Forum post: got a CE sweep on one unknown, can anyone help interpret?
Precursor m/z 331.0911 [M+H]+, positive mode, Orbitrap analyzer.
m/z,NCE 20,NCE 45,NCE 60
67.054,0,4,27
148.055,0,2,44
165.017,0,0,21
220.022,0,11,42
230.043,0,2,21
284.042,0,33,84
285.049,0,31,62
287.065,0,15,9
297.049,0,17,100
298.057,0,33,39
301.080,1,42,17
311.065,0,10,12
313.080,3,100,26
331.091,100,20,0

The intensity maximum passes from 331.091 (C17H16FN2O2S+) at low energy to 297.049 (C16H10FN2OS+) at high energy.
What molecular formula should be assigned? C17H15FN2O2S
SMILES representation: O=c1[nH]c(C2CCOCC2)nc2cc(-c3ccc(F)cc3)sc12
